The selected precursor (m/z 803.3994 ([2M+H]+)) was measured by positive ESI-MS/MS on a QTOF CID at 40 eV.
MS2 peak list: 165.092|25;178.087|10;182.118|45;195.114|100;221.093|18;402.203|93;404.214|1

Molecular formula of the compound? C21H27N3O5
Connectivity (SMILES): COc1ccc(CCNC(=O)NC2CCN(C(=O)c3ccoc3)CC2)cc1OC
What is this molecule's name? 3-[2-(3,4-dimethoxyphenyl)ethyl]-1-[1-(furan-3-carbonyl)piperidin-4-yl]urea
